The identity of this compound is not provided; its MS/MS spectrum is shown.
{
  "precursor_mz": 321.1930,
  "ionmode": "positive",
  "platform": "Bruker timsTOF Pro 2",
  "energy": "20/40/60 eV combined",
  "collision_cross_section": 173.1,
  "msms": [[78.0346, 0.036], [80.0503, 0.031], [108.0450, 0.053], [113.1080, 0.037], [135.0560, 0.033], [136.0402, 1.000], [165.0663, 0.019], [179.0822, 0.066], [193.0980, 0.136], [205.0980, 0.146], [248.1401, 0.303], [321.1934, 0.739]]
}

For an [M+H]+ ion, the uncharged species has mass 321.1930 - 1.0073 = 320.1857 Da.
Candidates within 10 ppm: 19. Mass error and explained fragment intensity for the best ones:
C9H24N10OS +0.6 ppm, 98%
C16H24N4O3 +2.8 ppm, 100%
C11H25ClN8O +5.4 ppm, 93%
C11H22F2N8O -8.6 ppm, 82%
Fragment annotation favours C16H24N4O3, with a +2.8 ppm error and RDBE of 7.
Assigned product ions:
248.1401 C13H18N3O2+, loss of C3H7NO
205.0980 C11H13N2O2+, loss of C5H12N2O
193.0980 C10H13N2O2+, loss of C6H12N2O
179.0822 C9H11N2O2+, loss of C7H14N2O
136.0402 C7H6NO2+, loss of C9H19N3O
135.0560 C7H7N2O+, loss of C9H18N2O2
113.1080 C6H13N2+, loss of C10H12N2O3
108.0450 C6H6NO+, loss of C10H19N3O2
78.0346 C5H4N+, loss of C11H21N3O3
Cleaved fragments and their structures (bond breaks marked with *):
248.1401 *CN1CCCN(C(=O)c2cccn(C)c2=O)CC1
136.0402 *C(=O)c1cccn(C)c1=O
113.1080 *CN1CCCN(*)CC1
108.0450 *c1cccn(C)c1=O
Assigned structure CCNC(=O)CN1CCCN(C(=O)c2cccn(C)c2=O)CC1; molecular formula C16H24N4O3.
